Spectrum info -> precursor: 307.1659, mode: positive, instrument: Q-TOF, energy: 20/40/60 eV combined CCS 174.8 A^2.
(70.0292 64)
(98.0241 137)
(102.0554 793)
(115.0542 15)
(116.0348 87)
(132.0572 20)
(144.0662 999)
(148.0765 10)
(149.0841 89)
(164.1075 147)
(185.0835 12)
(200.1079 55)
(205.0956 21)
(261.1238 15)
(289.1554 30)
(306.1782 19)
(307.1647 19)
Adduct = [M+H]+
Formula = C16H22N2O4
Precursor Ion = C16H23N2O4+
Smiles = CCOC(=O)NCCC(=O)Nc1c(OC)ccc2c1CCC2
